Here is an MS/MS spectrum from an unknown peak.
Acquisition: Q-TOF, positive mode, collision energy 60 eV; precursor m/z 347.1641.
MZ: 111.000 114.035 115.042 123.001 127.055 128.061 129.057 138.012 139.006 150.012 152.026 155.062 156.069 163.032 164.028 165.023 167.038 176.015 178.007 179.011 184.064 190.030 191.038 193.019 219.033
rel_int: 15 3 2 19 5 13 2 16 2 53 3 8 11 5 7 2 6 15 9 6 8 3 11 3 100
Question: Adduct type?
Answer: [M+H]+
Question: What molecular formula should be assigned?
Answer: C18H23ClN4O
Question: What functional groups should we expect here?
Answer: amide; primary amine; benzene ring; piperidine; pyrazole; aryl chloride
Question: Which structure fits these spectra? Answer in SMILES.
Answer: Cc1nn(-c2ccc(Cl)cc2)cc1C(=O)N1CCCC(C(C)N)C1
